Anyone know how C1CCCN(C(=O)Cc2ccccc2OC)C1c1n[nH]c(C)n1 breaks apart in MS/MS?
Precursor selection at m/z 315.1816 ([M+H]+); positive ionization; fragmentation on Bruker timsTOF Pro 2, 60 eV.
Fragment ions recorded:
major: 91.0550 [C7H7+] 84.0564 [C3H6N3+] 84.0815 [C5H10N+] | moderate: 121.0657 [C8H9O+] 150.1036 [C8H12N3+] | minor: 93.0703 [C7H9+]
